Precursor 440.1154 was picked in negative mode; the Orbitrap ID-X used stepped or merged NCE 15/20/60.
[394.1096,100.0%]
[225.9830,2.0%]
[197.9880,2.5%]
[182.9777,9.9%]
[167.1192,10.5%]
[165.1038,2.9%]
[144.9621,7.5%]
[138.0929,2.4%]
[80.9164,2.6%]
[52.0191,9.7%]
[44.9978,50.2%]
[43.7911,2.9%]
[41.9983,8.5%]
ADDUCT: [M+HCOO]-
NEUTRAL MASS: 395.1167
CANDIDATE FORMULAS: C11H22F4N5O2PS (+1.0 ppm), C19H23Cl2N3O2 (+1.2 ppm), C14H22FN3O7S (+2.4 ppm), C14H23Cl2F4N3O (+4.5 ppm); 71 CHNOPSFCl formulas within 5 ppm
FORMULA: C19H23Cl2N3O2
NEUTRAL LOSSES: CH2O2 (formic acid from the adduct) to 394.1096
SMILES: O=C1CC(C2CCCCN2C(=O)NC2CCc3c2ccc(Cl)c3Cl)CN1
